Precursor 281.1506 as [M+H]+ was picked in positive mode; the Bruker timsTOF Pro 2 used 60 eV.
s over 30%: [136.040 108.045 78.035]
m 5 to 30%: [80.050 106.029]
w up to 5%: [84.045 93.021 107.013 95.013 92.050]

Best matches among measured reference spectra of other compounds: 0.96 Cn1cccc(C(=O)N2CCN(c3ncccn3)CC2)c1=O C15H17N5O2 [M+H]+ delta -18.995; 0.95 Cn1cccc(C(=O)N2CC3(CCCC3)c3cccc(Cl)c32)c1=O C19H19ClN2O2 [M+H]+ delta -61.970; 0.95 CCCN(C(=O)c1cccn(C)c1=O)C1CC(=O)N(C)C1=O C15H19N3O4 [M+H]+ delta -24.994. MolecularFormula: C14H20N2O4. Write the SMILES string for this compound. COCC1CC(OC)CN1C(=O)c1cccn(C)c1=O. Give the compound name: 3-[(2S,4S)-4-methoxy-2-(methoxymethyl)pyrrolidine-1-carbonyl]-1-methyl-1,2-dihydropyridin-2-one.
